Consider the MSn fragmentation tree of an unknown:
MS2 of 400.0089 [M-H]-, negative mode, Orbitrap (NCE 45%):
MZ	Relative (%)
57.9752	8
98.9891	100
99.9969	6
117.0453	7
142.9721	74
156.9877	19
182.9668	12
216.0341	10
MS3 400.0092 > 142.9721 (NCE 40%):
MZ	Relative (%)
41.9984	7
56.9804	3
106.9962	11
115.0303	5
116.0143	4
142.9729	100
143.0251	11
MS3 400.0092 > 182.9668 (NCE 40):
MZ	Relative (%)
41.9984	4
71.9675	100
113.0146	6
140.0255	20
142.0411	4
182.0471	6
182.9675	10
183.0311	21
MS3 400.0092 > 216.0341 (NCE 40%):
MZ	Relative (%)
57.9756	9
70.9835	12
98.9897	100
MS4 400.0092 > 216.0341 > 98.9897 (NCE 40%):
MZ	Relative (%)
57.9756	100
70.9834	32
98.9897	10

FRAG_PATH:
C17H11ClN5OS2- -(C11H7N5OS)-> C6H4ClS-
C17H11ClN5OS2- -(C9H7N5S)-> C8H4ClOS-
Give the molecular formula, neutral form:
C17H12ClN5OS2
Inferred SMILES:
O=C(CSc1ccc(Cl)cc1)Nc1ccc(-c2nn3cnnc3s2)cc1
